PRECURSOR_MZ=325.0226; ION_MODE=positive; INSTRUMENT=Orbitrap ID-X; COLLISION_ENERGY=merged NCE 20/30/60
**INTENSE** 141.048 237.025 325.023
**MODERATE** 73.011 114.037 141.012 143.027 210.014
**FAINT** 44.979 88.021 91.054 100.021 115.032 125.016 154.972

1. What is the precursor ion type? [M+H]+
2. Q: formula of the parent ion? C14H14ClN2OS2+
3. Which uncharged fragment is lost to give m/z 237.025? C3H4OS
4. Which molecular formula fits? C14H13ClN2OS2
5. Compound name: 2-(4-chlorophenyl)-5-methyl-3-(5-methyl-1,3-thiazol-2-yl)-1,3-thiazolidin-4-one
6. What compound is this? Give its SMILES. Cc1cnc(N2C(=O)C(C)SC2c2ccc(Cl)cc2)s1
